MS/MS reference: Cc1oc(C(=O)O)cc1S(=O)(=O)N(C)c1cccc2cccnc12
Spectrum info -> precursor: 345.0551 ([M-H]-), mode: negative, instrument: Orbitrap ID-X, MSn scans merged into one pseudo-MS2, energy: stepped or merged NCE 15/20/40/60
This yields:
mz,intensity,formula
65.0030,100,C4HO-
80.0267,23,C5H4O-
93.9967,5,CH4NO2S-
100.9702,9,
143.9886,37,C5H4O3S-
157.0770,21,C10H9N2-
181.0771,8,
222.0797,6,
237.1031,18,
275.0493,7,C13H11N2O3S-
301.0648,91,C15H13N2O3S-
345.0546,5,C16H13N2O5S-
